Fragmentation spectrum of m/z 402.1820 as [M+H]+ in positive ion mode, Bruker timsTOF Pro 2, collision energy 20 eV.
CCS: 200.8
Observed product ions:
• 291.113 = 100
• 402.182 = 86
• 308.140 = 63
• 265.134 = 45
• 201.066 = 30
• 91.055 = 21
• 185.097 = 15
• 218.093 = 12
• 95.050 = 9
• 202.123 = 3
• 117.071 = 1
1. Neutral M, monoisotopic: 401.1739
2. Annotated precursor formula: C24H24N3O3+
3. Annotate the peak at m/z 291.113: C18H15N2O2+
4. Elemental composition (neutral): C24H23N3O3
5. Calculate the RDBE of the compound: 15
6. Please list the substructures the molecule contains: amide; methoxy; benzene ring; furan; pyrazole
7. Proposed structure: COc1ccc(-c2nn(Cc3ccccc3)cc2C(=O)NCCc2ccco2)cc1
